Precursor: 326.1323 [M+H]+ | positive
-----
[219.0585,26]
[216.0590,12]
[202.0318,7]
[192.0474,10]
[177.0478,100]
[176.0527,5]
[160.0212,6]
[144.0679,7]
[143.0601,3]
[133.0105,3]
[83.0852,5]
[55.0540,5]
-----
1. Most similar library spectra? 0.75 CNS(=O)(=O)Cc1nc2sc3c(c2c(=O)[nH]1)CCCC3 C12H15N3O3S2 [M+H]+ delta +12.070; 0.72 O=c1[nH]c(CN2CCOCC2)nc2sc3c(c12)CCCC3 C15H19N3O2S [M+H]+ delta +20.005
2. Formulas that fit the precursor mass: C18H19N3OS (+0.4 ppm), C10H21ClFN7S (-0.5 ppm), C16H21FNO3P (+2.2 ppm), C15H20FN3O2S (-3.1 ppm), C9H20ClN7O4 (-4.6 ppm); 21 CHNOPSFCl formulas within 5 ppm
3. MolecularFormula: C18H19N3OS
4. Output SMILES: Cc1ccc(NCc2nc3sc4c(c3c(=O)[nH]2)CCCC4)cc1
5. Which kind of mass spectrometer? Orbitrap ID-X
6. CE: NCE 60
